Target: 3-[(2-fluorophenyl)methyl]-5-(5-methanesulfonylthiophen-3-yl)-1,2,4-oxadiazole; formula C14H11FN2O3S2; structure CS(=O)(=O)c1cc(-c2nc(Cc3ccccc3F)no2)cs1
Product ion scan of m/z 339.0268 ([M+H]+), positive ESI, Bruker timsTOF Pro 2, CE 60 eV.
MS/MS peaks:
**over 30%** 109.0452 [C7H6F+]
**5 to 30%** 83.0293, 109.9825, 81.9874 [C4H2S+], 188.9677
**up to 5%** 68.9796, 89.0384 [C7H5+], 108.9987, 97.9823
CCS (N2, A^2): 176.1
